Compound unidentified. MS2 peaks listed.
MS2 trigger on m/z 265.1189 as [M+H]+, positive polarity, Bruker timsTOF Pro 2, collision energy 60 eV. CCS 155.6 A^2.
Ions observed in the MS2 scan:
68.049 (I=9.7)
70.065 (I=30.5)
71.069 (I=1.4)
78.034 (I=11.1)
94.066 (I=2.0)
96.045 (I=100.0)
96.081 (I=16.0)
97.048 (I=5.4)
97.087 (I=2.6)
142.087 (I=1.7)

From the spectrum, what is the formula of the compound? C13H16N2O4. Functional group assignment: carboxylic acid; amide; pyridine; pyrrolidine. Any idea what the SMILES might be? CC(Oc1cccnc1)C(=O)N1CCCC1C(=O)O.
